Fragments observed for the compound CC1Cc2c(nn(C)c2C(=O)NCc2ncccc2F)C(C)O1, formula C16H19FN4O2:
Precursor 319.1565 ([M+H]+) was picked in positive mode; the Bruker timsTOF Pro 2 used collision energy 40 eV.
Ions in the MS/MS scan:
TALL: [149.0717]
MEDIUM: [110.0408 [C6H5FN+], 121.0766 [C7H9N2+], 193.0983 [C10H13N2O2+]]
SHORT: [80.0503, 94.0654 [C6H8N+], 175.0870 [C10H11N2O+]]
CCS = 176.5
